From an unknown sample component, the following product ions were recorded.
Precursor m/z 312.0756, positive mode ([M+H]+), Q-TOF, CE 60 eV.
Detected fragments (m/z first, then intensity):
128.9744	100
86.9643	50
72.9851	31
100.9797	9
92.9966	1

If [M+H]+ is correct, the neutral compound is 312.0756 - 1.0073 = 311.0683 Da.
Formula: C13H14ClN3O4, +3.3 ppm, RDBE 8 (one of 62 candidates at 10 ppm).
Explaining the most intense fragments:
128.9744 C5H2ClO2+, loss of C8H13N3O2
100.9797 C4H2ClO+, loss of C9H13N3O3
72.9851 C3H2Cl+, loss of C10H13N3O4
Annotation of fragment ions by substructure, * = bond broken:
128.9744 *C(=O)c1ccoc1Cl
100.9797 *c1ccoc1Cl
Formula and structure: C13H14ClN3O4; CCc1nnc(C2CN(C(=O)c3ccoc3Cl)CCO2)o1
Because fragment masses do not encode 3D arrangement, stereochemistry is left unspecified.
